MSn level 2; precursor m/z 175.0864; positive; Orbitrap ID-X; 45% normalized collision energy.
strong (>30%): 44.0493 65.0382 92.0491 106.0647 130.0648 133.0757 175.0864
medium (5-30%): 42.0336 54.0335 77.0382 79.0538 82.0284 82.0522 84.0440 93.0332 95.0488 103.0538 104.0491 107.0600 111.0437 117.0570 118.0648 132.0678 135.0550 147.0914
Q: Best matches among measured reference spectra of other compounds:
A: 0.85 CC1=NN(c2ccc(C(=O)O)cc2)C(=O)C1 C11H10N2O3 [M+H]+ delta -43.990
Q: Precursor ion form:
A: [M+H]+
Q: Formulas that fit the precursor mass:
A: C10H10N2O (-1.1 ppm)
Q: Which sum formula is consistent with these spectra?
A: C10H10N2O
Q: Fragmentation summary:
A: 133.0757 C8H9N2+; 130.0648 C9H8N+; 106.0647 C7H8N+; 92.0491 C6H6N+; 79.0538 C6H7+; 54.0335 C3H4N+; 44.0493 C2H6N+; 42.0336 C2H4N+
Q: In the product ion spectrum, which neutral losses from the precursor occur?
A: CH3NO (formamide (or NH3 + CO)) to 130.0648
Q: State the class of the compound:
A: Organoheterocyclic compounds > Azolines > Pyrazolines
Q: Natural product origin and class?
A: Alkaloids; Anthranilic acid alkaloids
Q: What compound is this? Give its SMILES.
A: c1ccccc1N1N=C(C)CC1=O
Q: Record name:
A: edaravone
Q: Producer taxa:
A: Homo sapiens
